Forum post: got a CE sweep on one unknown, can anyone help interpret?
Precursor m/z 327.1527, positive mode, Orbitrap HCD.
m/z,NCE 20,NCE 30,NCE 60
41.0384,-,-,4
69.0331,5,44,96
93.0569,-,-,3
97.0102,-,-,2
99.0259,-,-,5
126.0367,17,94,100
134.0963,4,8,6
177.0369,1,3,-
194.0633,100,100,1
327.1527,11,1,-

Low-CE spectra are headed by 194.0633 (C10H12NOS+); high-CE spectra are headed by 126.0367 (C6H8NS+).
1. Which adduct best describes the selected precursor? [M+H]+
2. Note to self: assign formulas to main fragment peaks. 194.0633 C10H12NOS+, 126.0367 C6H8NS+, 69.0331 C4H5O+
3. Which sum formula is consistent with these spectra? C19H22N2OS
4. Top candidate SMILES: c1sccc1C(CNC(=O)C1CC1)N1CCc2ccccc2C1
